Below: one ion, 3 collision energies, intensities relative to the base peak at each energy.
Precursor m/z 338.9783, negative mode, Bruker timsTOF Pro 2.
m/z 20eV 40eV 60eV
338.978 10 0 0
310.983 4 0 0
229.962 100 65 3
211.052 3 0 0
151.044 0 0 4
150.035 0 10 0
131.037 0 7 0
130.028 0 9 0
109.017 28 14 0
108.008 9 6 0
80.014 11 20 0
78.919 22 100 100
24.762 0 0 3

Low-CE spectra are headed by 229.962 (C8H6BrFNO-); high-CE spectra are headed by 78.919 (Br-).
What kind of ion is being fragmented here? [M-H]-. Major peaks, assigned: 229.962 C8H6BrFNO-, 109.017 C5H3NO2-, 80.014 C4H2NO-, 78.919 Br-. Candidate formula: C13H10BrFN2O3. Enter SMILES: O=C(Cc1ccon1)N1CCOc2cc(F)c(Br)cc21.
